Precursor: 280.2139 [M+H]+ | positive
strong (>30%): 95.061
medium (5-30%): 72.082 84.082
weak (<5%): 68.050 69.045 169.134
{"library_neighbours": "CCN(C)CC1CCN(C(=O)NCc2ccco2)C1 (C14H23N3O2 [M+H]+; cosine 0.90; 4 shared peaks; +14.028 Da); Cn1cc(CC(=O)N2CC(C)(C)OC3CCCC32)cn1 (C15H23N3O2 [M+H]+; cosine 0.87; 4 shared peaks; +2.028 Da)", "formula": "C14H25N5O", "fragments": "95.061 C5H7N2+; 84.082 C5H10N+; 72.082 C4H10N+", "groups": "tertiary amine, urea, pyrrolidine, pyrazole", "smiles": "C1CC(CN(C)CC)CN1C(=O)NC(C)c1cn[nH]c1", "name": "3-{[ethyl(methyl)amino]methyl}-N-[1-(1H-pyrazol-4-yl)ethyl]pyrrolidine-1-carboxamide", "instrument": "Bruker timsTOF Pro 2", "collision_energy": "60 eV", "ccs": "164.2"}
